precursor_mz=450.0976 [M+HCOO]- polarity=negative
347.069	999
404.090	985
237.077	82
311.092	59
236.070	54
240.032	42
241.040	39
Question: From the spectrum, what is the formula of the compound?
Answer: C21H16ClN5O2
Question: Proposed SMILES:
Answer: CNC(=O)c1cc(C(=O)c2ccc3nc(Nc4ccc(Cl)cc4)[nH]c3c2)ccn1
Question: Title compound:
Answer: 4-{2-[(4-CHLOROPHENYL)AMINO]-1H-1,3-BENZODIAZOLE-5-CARBONYL}-N-METHYLPYRIDINE-2-CARBOXAMIDE
Question: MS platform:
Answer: Orbitrap ID-X
Question: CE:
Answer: stepped or merged NCE 15/20/60
